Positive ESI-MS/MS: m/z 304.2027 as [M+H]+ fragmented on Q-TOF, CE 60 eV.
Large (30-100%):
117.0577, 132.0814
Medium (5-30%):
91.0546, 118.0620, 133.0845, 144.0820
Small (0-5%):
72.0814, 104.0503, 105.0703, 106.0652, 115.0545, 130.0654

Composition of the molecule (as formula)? C17H25N3O2. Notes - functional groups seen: amide, lactam, aniline nitrogen, benzene ring. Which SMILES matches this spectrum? CC(C)N1CCC(Nc2ccccc2CC(=O)N(C)C)C1=O.
